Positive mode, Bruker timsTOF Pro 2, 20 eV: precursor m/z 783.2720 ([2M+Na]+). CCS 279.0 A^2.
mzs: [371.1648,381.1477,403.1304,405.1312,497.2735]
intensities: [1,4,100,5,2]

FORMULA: C18H24N2O5S
